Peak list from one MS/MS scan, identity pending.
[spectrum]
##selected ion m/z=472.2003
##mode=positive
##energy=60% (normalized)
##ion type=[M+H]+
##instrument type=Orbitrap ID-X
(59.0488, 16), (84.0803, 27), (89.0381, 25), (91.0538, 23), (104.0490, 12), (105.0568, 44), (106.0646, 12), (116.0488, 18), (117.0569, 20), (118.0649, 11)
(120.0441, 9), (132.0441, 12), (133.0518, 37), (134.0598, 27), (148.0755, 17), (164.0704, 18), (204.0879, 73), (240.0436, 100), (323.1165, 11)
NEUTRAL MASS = 471.1940
PRECURSOR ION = C23H30N5O4S+
DIAGNOSTIC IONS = 91.0538 = benzyl/tropylium, 84.0803 = tetrahydropyridinium (piperidine type)
FORMULA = C23H29N5O4S
RDBE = 12
SMILES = CCc1ccccc1NC(=O)C1CCCCN1S(=O)(=O)c1ccc2c(c1)nnn2CCOC
